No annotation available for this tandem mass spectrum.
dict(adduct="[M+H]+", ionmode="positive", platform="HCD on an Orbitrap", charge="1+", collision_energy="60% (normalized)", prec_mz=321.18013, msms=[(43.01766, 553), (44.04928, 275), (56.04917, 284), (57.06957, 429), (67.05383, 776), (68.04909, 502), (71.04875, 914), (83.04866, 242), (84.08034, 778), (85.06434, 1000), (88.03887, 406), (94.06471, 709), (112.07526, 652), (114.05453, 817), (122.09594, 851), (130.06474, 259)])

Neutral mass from [M+H]+: 321.18013 - 1.0073 = 320.1729 Da.
Considering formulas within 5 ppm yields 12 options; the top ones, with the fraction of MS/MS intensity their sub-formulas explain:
C12H25ClN6O2 +0.3 ppm, 97%
C11H25N6O3P +0.9 ppm, 97%
C17H24N2O4 -2.4 ppm, 100%
C10H21FN8O3 +2.5 ppm, 97%
C10H24N8O2S -4.5 ppm, 97%
best_formula=C17H24N2O4 ppm_error=-2.4 rdbe=7
Subformula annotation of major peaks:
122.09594 C8H12N+, loss of C9H13NO4
114.05453 C5H8NO2+, loss of C12H17NO2
112.07526 C6H10NO+, loss of C11H15NO3
94.06471 C6H8N+, loss of C11H17NO4
85.06434 C5H9O+, loss of C12H16N2O3
84.08034 C5H10N+, loss of C12H15NO4
71.04875 C4H7O+, loss of C13H18N2O3
67.05383 C5H7+, loss of C12H18N2O4
43.01766 C2H3O+, loss of C15H22N2O3
Portions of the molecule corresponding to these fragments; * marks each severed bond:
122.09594 *Nc1ccccc1CC
112.07526 *C(*)NCC1CCCO1
94.06471 *Nc1ccccc1*
85.06434 *CC1CCCO1
Verdict: 4-(2-ethylanilino)-4-oxo-2-(oxolan-2-ylmethylamino)butanoic acid, formula C17H24N2O4, SMILES CCc1ccccc1NC(=O)CC(NCC1CCCO1)C(=O)O.
